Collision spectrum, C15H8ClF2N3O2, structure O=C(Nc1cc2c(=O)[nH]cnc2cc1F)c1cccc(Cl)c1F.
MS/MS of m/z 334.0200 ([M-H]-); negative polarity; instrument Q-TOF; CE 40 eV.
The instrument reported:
mz: [131.0243, 157.0278, 177.0343, 204.0218, 243.0130, 271.0084, 278.0380, 314.0151]
RelativeIntensity: [0.04, 0.06, 0.14, 0.89, 0.06, 0.49, 0.75, 1.00]
CCS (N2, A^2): 169.4
